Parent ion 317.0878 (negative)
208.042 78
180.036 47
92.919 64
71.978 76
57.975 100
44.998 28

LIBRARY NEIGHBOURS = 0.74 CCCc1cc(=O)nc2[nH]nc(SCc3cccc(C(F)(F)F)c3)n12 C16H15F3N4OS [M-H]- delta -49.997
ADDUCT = [M-H]-
NEUTRAL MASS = 318.0951
FORMULA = C15H15FN4OS
PRECURSOR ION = C15H14FN4OS-
SMILES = CCCc1cc(=O)nc2[nH]nc(SCc3ccccc3F)n12
INSTRUMENT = Orbitrap ID-X
COLLISION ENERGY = NCE 60
